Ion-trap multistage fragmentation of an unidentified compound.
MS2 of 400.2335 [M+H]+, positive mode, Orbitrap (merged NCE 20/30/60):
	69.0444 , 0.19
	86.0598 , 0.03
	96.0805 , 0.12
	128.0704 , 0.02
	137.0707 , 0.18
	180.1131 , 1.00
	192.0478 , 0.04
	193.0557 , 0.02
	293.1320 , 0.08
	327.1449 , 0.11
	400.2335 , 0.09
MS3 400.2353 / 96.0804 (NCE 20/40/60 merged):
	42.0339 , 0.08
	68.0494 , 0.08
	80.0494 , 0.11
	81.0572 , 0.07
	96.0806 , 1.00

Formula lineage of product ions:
C21H30N5O3+, minus C15H20N4O3 gives C6H10N+
FORMULA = C21H29N5O3
SMILES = Cc1noc(C2CCN(CC(=O)Nc3ccccc3C(=O)NCC(C)C)CC2)n1
